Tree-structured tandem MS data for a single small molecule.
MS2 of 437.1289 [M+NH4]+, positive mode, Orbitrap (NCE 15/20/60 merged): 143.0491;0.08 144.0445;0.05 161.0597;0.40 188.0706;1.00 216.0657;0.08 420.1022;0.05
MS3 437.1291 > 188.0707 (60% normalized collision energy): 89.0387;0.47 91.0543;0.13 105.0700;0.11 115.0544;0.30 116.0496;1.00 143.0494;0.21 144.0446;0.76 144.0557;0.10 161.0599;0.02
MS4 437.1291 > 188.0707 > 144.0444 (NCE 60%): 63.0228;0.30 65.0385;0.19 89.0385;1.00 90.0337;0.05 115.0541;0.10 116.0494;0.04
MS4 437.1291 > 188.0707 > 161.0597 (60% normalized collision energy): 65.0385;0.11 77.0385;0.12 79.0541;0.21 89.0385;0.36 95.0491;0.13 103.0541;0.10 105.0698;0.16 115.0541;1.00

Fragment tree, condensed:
C19H22FN4O5S+ -(C8H12FN3O3S)-> C11H10NO2+ -(C2H4O)-> C9H6NO+
C19H22FN4O5S+ -(C8H12FN3O3S)-> C11H10NO2+ -(CHN)-> C10H9O2+
FORMULA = C19H18FN3O5S
SMILES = Cc1ccc2c(c1)C(=O)N(C(C)C(=O)Nc1ccc(F)c(NS(C)(=O)=O)c1)C2=O
